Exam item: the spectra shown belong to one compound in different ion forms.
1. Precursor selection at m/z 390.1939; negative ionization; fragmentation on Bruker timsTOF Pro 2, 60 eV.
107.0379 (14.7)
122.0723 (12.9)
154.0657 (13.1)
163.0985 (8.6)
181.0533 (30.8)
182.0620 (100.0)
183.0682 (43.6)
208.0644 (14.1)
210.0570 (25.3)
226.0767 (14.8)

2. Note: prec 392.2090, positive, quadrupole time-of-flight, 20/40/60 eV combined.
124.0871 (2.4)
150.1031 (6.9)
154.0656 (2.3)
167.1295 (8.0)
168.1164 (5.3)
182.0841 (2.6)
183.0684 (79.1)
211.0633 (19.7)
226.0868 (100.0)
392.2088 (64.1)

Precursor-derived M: 391.2012 from 390.1939 as [M-H]-; 391.2017 from 392.2090 as [M+H]+.
State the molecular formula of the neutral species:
C22H25N5O2
Fragment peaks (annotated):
from the [M-H]- precursor, 210.0570 C13H8NO2-, 182.0620 C12H8NO-, 163.0985 C8H11N4-, 154.0657 C11H8N-, 122.0723 C6H8N3-
Give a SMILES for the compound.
CCc1nc2n(n1)CC(NC(=O)c1ccccc1Nc1ccc(OC)cc1)CC2
